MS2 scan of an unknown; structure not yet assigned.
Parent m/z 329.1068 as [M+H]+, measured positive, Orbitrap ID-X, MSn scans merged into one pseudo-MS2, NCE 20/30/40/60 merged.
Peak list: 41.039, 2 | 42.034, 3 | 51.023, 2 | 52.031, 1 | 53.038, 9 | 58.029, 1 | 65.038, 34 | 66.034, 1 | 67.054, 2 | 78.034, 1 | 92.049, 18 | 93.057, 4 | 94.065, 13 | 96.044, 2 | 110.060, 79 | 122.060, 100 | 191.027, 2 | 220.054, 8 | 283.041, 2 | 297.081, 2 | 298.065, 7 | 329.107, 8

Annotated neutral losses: CH5N (methylamine) to 298.065
Give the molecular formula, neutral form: C16H16N4O2S
Putative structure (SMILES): COc1ncccc1CN(C)C(=O)c1cc(-c2cccs2)[nH]n1
Compound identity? N-[(2-METHOXYPYRIDIN-3-YL)METHYL]-N-METHYL-3-(THIOPHEN-2-YL)-1H-PYRAZOLE-5-CARBOXAMIDE
